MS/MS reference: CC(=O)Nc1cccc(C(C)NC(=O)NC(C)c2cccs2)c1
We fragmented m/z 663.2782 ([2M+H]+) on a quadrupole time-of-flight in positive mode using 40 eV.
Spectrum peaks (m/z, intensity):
add_peak(111.0269, 25.0) add_peak(162.0925, 100.0) add_peak(163.0885, 2.0) add_peak(205.0980, 36.0) add_peak(222.1256, 27.9) add_peak(223.1242, 3.8)
